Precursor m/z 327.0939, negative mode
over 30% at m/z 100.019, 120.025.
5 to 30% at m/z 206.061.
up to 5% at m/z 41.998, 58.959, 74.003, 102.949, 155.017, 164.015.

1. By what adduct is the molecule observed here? [M-H]-
2. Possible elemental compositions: C21H13FN2O (0.0 ppm), C7H16F4N4O6 (+1.8 ppm), C9H16F3N6O2P (-3.9 ppm); 35 CHNOPSFCl formulas within 5 ppm
3. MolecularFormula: C21H13FN2O
4. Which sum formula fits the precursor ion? C21H12FN2O-
5. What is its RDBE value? 16
6. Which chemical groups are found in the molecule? amide, nitrile, benzene ring, aryl fluoride
7. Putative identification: 4-cyano-N-(9H-fluoren-2-yl)-2-fluorobenzamide
8. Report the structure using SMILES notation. c12ccccc1-c1ccc(NC(=O)c3ccc(C#N)cc3F)cc1C2
9. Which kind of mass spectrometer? Orbitrap ID-X
10. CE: NCE 60%
